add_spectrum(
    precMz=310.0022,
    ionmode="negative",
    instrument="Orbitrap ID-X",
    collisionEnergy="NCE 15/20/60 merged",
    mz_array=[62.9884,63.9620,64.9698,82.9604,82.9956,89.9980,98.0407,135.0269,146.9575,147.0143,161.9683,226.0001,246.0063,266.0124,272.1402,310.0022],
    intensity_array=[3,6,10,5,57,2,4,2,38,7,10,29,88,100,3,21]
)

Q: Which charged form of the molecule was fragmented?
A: [M-H]-
Q: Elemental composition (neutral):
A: C10H11F2NO4S2
Q: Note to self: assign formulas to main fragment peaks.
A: 266.0124 C9H10F2NO2S2-, 246.0063 C9H9FNO2S2-, 226.0001 C9H8NO2S2-, 146.9575 C4H3O2S2-, 98.0407 C5H5FN-, 82.9956 C4H3S-, 64.9698 HO2S-, 63.9620 O2S-
Q: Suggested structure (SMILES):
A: O=C(O)C1CN(S(=O)(=O)c2ccsc2)CCC1(F)F
